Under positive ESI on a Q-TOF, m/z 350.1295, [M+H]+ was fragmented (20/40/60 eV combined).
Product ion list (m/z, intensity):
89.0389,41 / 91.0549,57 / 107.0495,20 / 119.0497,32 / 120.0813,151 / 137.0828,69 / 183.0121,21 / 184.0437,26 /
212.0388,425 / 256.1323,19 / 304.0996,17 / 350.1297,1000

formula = C15H19N5O3S
smiles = CNS(=O)(=O)c1ccc(C)c(C(=O)N2CCn3c(C)nnc3C2)c1
